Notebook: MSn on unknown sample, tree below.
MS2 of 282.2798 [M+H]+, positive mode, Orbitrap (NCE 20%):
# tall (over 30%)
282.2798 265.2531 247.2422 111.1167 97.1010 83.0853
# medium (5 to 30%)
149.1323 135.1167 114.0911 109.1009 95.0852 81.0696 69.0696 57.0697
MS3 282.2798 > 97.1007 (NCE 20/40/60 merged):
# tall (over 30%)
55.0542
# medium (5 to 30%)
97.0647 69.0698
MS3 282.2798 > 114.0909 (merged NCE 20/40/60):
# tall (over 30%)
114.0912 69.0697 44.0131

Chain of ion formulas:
C18H36NO+ -(C11H23NO)-> C7H13+
C18H36NO+ -(C12H24)-> C6H12NO+
{"formula": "C18H35NO", "smiles": "CCCCCCCCC=CCCCCCCCC(N)=O", "name": "Oleamide"}
